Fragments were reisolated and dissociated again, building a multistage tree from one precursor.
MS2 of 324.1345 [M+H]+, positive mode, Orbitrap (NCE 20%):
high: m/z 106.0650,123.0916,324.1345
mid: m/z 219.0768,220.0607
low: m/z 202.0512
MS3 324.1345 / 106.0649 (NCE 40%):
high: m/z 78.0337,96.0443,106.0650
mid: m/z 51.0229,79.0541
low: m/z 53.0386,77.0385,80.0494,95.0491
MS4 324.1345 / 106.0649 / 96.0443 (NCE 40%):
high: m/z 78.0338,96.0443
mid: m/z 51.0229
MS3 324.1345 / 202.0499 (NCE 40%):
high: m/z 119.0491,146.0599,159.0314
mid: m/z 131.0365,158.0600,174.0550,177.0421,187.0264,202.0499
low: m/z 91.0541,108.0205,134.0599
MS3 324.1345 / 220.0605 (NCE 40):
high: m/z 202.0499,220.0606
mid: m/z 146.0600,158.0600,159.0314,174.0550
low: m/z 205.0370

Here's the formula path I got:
C18H18N3O3+, minus C11H10N2O3 gives C7H8N+
C18H18N3O3+, minus C7H10N2 gives C11H8NO3+
{"formula": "C18H17N3O3", "smiles": "COc1ccc2c(=O)c(C(=O)NCCc3ccccn3)c[nH]c2c1"}
